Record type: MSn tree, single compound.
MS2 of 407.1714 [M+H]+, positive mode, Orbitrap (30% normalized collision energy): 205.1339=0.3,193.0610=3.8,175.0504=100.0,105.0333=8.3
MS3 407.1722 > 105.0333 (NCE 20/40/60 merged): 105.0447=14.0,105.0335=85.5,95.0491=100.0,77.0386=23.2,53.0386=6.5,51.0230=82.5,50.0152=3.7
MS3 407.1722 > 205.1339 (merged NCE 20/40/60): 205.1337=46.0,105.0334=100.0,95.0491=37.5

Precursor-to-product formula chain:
C22H23N4O4+ -(C15H18N4O3)-> C7H5O+
C22H23N4O4+ -(C10H6N2O3)-> C12H17N2O+
1. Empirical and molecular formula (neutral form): C22H22N4O4
2. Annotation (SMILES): c1[nH]c2nccc(OC)c2c1C(=O)C(=O)N1CCN(C(=O)c2ccccc2)CC1C
